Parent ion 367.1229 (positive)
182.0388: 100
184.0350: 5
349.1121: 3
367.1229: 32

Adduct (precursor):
[M+H]+
Neutral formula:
C19H18N4O2S
Title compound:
2-[(4-cyclopropyl-4H-1,2,4-triazol-3-yl)sulfanyl]-N-(4-phenoxyphenyl)acetamide
Structure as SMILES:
O=C(CSc1nncn1C1CC1)Nc1ccc(Oc2ccccc2)cc1
Instrument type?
Bruker timsTOF Pro 2
CE:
20 eV
CCS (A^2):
194.3
